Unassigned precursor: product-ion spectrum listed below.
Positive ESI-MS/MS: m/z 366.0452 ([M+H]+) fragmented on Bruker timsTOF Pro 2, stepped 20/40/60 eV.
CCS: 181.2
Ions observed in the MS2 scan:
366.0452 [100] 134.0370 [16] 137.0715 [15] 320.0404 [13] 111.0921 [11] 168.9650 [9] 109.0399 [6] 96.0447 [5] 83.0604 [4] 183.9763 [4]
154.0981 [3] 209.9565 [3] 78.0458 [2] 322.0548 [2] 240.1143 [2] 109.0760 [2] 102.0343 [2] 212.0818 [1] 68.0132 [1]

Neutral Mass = 365.0375
Precursor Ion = C15H17BrN3O3+
Fragments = 320.0404 C14H15BrN3O+; 168.9650 C7H6Br+; 137.0715 C7H9N2O+; 134.0370 C6H4N3O+; 111.0921 C6H11N2+
Neutral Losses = CH2O2 (formic acid (or H2O + CO)) to 320.0404
Formula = C15H16BrN3O3
Rdbe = 9
Groups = carboxylic acid; amide; benzene ring; pyrazole; aryl bromide
Name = 2-(2-bromophenyl)-2-[(1-ethyl-3-methyl-1H-pyrazol-4-yl)formamido]acetic acid
Smiles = CCn1cc(C(=O)NC(C(=O)O)c2ccccc2Br)c(C)n1
